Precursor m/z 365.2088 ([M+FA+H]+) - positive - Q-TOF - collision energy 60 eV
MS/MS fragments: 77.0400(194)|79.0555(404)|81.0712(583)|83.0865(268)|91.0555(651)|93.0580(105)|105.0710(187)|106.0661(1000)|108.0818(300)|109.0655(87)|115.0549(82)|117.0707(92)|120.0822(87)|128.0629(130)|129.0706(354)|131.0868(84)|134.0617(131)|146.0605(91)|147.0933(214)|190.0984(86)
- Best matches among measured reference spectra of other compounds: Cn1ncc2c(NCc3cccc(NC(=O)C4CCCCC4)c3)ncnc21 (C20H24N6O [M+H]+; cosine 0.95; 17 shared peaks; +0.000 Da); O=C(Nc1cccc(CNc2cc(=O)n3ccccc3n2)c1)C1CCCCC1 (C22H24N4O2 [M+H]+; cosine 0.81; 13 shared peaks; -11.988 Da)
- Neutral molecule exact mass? 318.1943
- Elemental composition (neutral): C18H26N2O3
- Exercise: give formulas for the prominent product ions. 106.0661 C7H8N+; 91.0555 C7H7+; 81.0712 C6H9+
- Loss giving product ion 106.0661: C12H21NO5
- Suggested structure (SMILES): COC(=O)C(C)(C)C1CCCN(C(C(N)=O)c2ccccc2)C1
